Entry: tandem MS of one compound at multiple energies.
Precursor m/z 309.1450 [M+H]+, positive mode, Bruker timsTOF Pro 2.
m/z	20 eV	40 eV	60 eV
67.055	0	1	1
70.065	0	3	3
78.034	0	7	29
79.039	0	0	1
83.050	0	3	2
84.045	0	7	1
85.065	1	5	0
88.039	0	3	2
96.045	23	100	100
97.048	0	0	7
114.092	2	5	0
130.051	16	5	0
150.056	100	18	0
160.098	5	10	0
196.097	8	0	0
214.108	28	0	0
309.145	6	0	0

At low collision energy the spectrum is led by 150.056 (C8H8NO2+); at high energy, 96.045 (C5H6NO+) takes over.
Q: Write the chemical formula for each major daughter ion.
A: 214.108 C10H16NO4+, 150.056 C8H8NO2+, 130.051 C5H8NO3+, 96.045 C5H6NO+, 78.034 C5H4N+
Q: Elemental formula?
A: C15H20N2O5
Q: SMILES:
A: O=C(O)CN(C(=O)CCn1ccccc1=O)C1CCOCC1
